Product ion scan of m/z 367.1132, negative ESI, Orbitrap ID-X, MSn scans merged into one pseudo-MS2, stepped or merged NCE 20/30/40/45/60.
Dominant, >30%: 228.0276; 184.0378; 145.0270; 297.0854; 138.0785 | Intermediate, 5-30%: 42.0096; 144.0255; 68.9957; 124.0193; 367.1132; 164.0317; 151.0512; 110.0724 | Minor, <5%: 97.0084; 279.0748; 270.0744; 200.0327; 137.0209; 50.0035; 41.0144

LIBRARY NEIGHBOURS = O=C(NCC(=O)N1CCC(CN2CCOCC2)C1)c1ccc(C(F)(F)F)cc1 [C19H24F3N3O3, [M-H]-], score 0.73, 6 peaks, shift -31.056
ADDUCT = [M-H]-
FORMULA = C15H15F3N6O2
FRAGMENTS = 297.0854 C14H12F3N2O2-; 228.0276 C10H5F3NO2-; 184.0378 C9H5F3N-; 145.0270 C7H4F3-; 138.0785 C5H8N5-
SMILES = c1cc(C(F)(F)F)ccc1C(=O)NCC(=O)N1CCCC1c1nn[nH]n1
